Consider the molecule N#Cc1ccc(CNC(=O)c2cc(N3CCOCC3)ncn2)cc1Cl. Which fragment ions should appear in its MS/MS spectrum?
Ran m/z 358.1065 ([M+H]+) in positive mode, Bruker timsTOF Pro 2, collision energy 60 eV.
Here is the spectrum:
Major, above 30% of base peak at m/z 123.000 [C7H4Cl+]	137.071	150.011 [C8H5ClN+].
Moderate, 5-30% at m/z 67.030	93.045	114.034 [C8H4N+].
Minor, below 5% at m/z 66.035 [C4H4N+]	80.050	81.045 [C4H5N2+]	82.066	109.076	177.077 [C8H9N4O+].
